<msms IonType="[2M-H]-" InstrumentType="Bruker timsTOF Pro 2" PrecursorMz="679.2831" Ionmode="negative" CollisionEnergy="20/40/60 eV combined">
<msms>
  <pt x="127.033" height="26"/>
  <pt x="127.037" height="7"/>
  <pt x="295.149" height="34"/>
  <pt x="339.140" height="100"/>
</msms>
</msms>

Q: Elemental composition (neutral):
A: C16H24N2O4S
Q: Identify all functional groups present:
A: carboxylic acid; amide; alcohol; thiazole; long alkyl chain
Q: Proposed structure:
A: O=C(NCc1nc(C(=O)O)c(C)s1)C(O)C1CCCCCCC1
